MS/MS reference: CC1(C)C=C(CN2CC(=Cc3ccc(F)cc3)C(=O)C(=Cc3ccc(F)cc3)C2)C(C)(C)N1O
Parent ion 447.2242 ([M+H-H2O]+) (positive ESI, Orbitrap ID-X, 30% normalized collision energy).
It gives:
x: [105.0695, 136.1118, 138.1273, 147.0601, 161.0394, 190.0662, 324.1198]
height: [3, 14, 100, 3, 5, 6, 13]
annotation: ["C8H9+", "C9H14N+", "C9H16N+", "C10H8F+", "C10H6FO+", "C11H9FNO+", "C20H16F2NO+"]
